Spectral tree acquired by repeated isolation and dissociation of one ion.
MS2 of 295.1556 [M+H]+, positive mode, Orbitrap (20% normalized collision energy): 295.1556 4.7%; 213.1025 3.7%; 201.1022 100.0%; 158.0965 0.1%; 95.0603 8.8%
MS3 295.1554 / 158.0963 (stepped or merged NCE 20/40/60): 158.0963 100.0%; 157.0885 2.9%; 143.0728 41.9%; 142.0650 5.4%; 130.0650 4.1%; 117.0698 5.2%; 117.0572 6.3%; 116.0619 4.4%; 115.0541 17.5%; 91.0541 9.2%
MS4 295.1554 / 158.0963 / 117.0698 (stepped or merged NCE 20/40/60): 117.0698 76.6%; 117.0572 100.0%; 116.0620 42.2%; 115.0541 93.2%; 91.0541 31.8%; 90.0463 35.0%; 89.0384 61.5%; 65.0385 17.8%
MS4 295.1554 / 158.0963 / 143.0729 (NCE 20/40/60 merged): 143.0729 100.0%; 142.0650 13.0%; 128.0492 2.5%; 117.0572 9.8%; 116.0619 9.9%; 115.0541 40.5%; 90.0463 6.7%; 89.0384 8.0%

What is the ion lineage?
C17H19N4O+, minus C6H7N3O gives C11H12N+, minus C2H3N gives C9H9+
C17H19N4O+, minus C6H7N3O gives C11H12N+, minus CH3 gives C10H9N+
Top-ranked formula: C17H18N4O. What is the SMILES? Cc1[nH]cnc1CN1CCc2c(c3ccccc3n2C)C1=O. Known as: alosetron.
